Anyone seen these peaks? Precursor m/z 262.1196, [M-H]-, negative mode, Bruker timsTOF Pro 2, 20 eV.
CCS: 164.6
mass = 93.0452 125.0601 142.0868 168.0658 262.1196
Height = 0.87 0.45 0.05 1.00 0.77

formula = C13H17N3O3
rdbe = 7
smiles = O=C(Nc1cccnc1)NC1CCC(C(=O)O)CC1
